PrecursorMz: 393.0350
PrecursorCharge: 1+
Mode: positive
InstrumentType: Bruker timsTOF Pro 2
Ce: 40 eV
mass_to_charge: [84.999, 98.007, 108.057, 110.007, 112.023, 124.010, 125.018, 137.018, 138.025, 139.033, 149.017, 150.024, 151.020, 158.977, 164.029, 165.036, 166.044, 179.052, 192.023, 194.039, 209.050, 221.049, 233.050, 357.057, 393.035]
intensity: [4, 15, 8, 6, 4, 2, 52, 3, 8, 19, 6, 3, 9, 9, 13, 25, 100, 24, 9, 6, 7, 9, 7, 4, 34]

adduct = [M+H]+
formula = C17H14Cl2N4OS
smiles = Cn1cc(-c2ncc(C(=O)NC3CC3c3cccc(Cl)c3Cl)s2)cn1
